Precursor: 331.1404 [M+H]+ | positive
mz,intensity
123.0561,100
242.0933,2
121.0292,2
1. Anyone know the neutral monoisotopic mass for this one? 330.1328
2. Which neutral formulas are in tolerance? C16H18N4O4 (+1.0 ppm), C15H22O8 (+5.0 ppm), C10H27N4O2PS2 (+5.5 ppm); 56 CHNOPSFCl formulas within 10 ppm
3. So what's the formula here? C16H18N4O4
4. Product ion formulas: 123.0561 C6H7N2O+
5. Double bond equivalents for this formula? 10
6. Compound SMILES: Cc1nn(C)cc1C(=O)Nc1ccc(C(=O)NCCC(=O)O)cc1
7. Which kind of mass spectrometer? Bruker timsTOF Pro 2
8. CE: 40 eV
9. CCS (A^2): 187.2
